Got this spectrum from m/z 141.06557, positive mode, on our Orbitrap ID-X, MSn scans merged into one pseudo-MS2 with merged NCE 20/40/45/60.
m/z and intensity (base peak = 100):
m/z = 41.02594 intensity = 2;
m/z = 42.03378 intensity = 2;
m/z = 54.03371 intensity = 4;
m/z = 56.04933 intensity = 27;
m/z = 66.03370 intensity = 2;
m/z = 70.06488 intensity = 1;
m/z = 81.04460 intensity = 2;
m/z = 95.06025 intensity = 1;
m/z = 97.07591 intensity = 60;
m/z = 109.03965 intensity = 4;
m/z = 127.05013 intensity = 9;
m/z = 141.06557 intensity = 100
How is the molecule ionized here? [M+H]+
Neutral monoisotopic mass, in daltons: 140.0586
Which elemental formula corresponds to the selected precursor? C6H9N2O2+
Assigned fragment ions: 127.05013 C5H7N2O2+; 109.03965 C5H5N2O+; 97.07591 C5H9N2+
Label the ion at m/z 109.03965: C5H5N2O+
Can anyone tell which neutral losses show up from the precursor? CO2 (carbon dioxide) to 97.07591
Formula: C6H8N2O2
double_bond_equivalents: 4
Which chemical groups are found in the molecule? carboxylic acid, imidazole
Inferred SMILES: c1nc(C)n(C)c1C(=O)O
